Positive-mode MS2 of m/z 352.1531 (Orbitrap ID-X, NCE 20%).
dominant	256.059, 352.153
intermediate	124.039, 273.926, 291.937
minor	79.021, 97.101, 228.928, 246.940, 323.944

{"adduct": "[M+H]+", "formula": "C16H21F4NO3", "smiles": "C1CCCC(NC(=O)c2ccc(COCC(F)(F)C(F)F)o2)CC1"}
